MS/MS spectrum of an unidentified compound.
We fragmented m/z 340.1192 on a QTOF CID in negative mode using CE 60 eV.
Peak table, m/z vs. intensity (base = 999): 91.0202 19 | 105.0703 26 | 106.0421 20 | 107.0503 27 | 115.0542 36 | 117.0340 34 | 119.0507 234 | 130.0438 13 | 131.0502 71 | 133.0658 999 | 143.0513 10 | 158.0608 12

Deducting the [M-H]- adduct from the precursor gives 340.1192 + 1.0073 = 341.1265 Da.
Elemental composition C19H19NO5 (+0.5 ppm, RDBE 11), picked from 61 formulas within 10 ppm.
Formulas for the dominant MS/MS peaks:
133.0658 C9H9O-, loss of C10H9NO4
131.0502 C9H7O-, loss of C10H11NO4
119.0507 C8H7O-, loss of C11H11NO4
117.0340 C8H5O-, loss of C11H13NO4
115.0542 C9H7-, loss of C10H11NO5
Observed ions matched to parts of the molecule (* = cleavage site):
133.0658 *C1CCOc2ccccc21
131.0502 *C1CCOc2ccccc21
Which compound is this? 5-{[(3,4-dihydro-2H-1-benzopyran-4-yl)formamido]methyl}-2-methoxybenzoic acid, C19H19NO5, SMILES COc1ccc(CNC(=O)C2CCOc3ccccc32)cc1C(=O)O.
Stereo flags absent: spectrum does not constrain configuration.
